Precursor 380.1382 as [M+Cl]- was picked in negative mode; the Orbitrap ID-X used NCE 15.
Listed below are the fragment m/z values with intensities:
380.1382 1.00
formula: C18H23N3O4
rdbe: 9
